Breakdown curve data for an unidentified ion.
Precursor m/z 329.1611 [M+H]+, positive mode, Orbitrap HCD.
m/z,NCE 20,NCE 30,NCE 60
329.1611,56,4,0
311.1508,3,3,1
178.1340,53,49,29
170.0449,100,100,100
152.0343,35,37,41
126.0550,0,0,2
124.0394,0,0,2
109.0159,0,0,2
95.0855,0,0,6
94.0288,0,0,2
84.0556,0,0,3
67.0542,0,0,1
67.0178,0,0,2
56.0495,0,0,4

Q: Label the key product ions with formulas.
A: 178.1340 C10H16N3+; 152.0343 C7H6NO3+
Q: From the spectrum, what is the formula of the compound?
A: C17H20N4O3
Q: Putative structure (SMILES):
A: COc1cc[nH]c(=O)c1C(=O)Nc1cc(C2CC3CCC2C3)[nH]n1
